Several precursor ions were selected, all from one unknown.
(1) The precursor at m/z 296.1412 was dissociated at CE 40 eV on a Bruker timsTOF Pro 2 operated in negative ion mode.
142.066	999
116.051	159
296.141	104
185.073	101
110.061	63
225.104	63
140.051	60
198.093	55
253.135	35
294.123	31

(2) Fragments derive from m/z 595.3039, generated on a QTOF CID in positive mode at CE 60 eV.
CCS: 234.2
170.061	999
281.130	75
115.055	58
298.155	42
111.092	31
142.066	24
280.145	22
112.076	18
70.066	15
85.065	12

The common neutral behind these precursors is 297.1485 from 296.1412 as [M-H]-, 297.1483 from 595.3039 as [2M+H]+.
Q: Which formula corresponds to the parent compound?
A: C17H19N3O2
Q: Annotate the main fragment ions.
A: from the [2M+H]+ precursor, 298.155 C17H20N3O2+; 281.130 C17H17N2O2+; 170.061 C11H8NO+; 115.055 C9H7+; 111.092 C6H11N2+
Q: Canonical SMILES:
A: CC1NC(=O)CCC1NC(=O)c1ccc(C2(C#N)CC2)cc1
